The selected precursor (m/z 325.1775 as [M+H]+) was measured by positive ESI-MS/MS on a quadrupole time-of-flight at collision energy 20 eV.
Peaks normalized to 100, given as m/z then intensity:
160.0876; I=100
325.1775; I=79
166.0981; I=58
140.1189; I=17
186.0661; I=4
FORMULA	C17H20N6O
SMILES	CCn1nc(C)c(NC(=O)Nc2ccn(-c3ccccc3)n2)c1C
